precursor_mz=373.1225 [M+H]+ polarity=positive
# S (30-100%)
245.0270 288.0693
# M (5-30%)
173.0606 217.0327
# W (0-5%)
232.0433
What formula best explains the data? C19H20N2O4S. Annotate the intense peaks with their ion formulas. 288.0693 C15H14NO3S+; 245.0270 C13H9O3S+; 217.0327 C12H9O2S+. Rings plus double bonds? 11. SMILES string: CC1(C)C(=O)NCCN1C(=O)c1ccc(-c2ccc3c(c2)OCCO3)s1. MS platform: Bruker timsTOF Pro 2. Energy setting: 40 eV. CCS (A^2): 191.6.
